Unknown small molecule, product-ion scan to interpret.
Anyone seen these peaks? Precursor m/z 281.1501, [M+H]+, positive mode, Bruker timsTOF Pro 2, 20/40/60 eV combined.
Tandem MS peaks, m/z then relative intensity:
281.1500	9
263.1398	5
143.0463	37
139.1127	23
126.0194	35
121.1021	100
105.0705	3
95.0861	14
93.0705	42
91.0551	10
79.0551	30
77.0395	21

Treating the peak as [M+H]+ leaves a neutral of 281.1501 - 1.0073 = 280.1428 Da.
10 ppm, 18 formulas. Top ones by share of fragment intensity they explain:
C14H20N2O4 +1.8 ppm, 100%
C12H22F2N2OS +2.6 ppm, 90%
C12H17FN6O -7.0 ppm, 76%
The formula C14H20N2O4 best accounts for the observed fragments, at +1.8 ppm and RDBE 6.
Main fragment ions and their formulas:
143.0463 C5H7N2O3+, loss of C9H14O
139.1127 C9H15O+, loss of C5H6N2O3
126.0194 C5H4NO3+, loss of C9H17NO
121.1021 C9H13+, loss of C5H8N2O4
93.0705 C7H9+, loss of C7H12N2O4
79.0551 C6H7+, loss of C8H14N2O4
77.0395 C6H5+, loss of C8H16N2O4
Fragment-to-structure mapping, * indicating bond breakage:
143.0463 *NC(=O)c1cc(CO)on1
139.1127 *C1CCOC12CCCCC2
126.0194 *C(=O)c1cc(CO)on1
79.0551 *C1(*)CCCCC1
Structure: O=C(NC1CCOC12CCCCC2)c1cc(CO)on1 (C14H20N2O4).
